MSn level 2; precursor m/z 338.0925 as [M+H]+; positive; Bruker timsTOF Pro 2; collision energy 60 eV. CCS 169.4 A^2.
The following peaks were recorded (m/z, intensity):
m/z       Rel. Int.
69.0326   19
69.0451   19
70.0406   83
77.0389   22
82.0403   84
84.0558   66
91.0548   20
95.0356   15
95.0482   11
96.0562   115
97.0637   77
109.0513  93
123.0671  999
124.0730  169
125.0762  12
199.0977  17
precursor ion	C13H16N5O4S+
diagnostic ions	77.0389 = phenyl
formula	C13H15N5O4S
rdbe	9
smiles	Cc1cc([N+](=O)[O-])c(S(=O)(=O)N2CCCn3ncnc32)cc1C
